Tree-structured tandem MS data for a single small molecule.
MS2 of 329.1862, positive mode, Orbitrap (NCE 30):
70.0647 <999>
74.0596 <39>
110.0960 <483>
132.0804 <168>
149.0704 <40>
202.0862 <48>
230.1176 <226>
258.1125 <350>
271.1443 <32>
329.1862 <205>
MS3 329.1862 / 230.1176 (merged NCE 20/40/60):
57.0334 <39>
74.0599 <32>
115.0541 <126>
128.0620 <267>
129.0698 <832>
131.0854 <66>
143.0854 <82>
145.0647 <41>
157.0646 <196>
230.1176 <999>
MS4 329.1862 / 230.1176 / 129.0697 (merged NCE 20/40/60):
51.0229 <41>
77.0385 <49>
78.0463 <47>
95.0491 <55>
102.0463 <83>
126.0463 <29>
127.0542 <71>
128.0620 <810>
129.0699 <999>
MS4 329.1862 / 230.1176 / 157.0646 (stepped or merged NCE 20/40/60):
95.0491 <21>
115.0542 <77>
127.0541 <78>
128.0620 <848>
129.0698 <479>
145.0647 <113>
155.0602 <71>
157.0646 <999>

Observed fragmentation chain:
C19H25N2O3+, minus C5H9NO gives C14H16NO2+, minus C4H7NO2 gives C10H9+
C19H25N2O3+, minus C5H9NO gives C14H16NO2+, minus C3H7NO gives C11H9O+
{"adduct": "[M+H]+", "formula": "C19H24N2O3", "smiles": "c1cccc2c1CCC21CC(=O)N(CC(O)CN(C)C2CC2)C1=O"}
